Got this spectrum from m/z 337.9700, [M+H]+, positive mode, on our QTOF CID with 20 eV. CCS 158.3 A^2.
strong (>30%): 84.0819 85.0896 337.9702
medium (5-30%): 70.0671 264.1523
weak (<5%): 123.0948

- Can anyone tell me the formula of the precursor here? C10H13BrNO5S+
- Neutral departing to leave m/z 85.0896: C5H2BrO5S
- What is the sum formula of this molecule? C10H12BrNO5S
- Functional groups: carboxylic acid, sulfonamide, furan, aryl bromide
- Putative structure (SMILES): CCN(C1CC1)S(=O)(=O)c1cc(C(=O)O)oc1Br
- Known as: 5-bromo-4-[cyclopropyl(ethyl)sulfamoyl]furan-2-carboxylic acid
